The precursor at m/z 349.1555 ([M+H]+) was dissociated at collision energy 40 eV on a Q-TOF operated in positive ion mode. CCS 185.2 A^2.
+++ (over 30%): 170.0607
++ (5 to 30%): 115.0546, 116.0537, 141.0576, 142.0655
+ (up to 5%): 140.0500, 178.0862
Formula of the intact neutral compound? C21H20N2O3. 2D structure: c1cc(C2(C#N)CC2)ccc1C(=O)N1CC(C)Oc2ccc(OC)cc21.
